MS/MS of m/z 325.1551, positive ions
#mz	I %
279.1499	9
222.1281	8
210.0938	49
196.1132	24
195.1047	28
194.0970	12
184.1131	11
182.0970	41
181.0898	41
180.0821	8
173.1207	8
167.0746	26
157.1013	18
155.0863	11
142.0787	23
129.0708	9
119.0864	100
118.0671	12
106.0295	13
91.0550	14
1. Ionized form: [M+H]+
2. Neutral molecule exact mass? 324.1474
3. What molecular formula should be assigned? C19H20N2O3
4. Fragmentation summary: 182.0970 C13H12N+, 167.0746 C12H9N+, 119.0864 C9H11+
5. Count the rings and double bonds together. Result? 11
6. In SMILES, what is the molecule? Cc1ccc(CN(C(=O)c2cc(C(=O)O)ccn2)C2CC2)cc1C
7. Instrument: Bruker timsTOF Pro 2
8. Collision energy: 40 eV
9. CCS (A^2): 181.2
